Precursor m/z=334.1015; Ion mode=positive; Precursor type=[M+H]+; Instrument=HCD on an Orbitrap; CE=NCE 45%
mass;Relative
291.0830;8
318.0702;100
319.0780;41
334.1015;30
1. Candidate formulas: C16H16FN3O2S (-1.5 ppm), C19H15N3OS (+1.9 ppm), C10H22Cl2FN5S (-4.4 ppm); 36 CHNOPSFCl formulas within 5 ppm
2. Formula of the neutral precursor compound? C19H15N3OS
3. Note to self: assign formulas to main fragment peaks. 319.0780 C18H13N3OS+, 318.0702 C18H12N3OS+
4. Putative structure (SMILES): COc1ccccc1-c1ccc(C#N)c(SCc2ccncc2)n1
